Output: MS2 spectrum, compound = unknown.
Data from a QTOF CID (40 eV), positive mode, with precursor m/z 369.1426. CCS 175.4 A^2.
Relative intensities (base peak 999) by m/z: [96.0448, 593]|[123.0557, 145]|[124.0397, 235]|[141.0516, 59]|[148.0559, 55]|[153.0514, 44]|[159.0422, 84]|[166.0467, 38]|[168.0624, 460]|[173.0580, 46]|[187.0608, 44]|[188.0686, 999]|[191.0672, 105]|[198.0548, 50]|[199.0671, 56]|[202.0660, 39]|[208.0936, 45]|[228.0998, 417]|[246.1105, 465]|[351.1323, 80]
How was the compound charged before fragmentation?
[M+H]+
Elemental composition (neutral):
C18H19F3N2O3
Canonical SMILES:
Cc1cc(CC(=O)N2CC(c3cccc(C(F)(F)F)c3)OCC2C)no1
